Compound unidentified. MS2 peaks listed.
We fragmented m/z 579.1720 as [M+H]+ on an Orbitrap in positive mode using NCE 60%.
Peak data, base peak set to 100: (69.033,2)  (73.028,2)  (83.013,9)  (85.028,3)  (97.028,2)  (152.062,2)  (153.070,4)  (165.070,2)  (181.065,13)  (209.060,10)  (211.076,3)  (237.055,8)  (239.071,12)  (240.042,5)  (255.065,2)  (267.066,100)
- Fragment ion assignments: 267.066 C16H11O4+; 240.042 C14H8O4+; 239.071 C15H11O3+; 237.055 C15H9O3+; 209.060 C14H9O2+; 83.013 C4H3O2+
- What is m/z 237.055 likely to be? C15H9O3+
- Which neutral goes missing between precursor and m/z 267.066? C11H20O10
- Identify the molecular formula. C27H30O14
- Structure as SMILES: COc1c(CO)c(OC2OC(COC3OCC(O)C(O)C3O)C(O)C(O)C2O)cc2c1C(=O)c1ccccc1C2=O
- What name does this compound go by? damnacanthol-3-O-beta-primeveroside
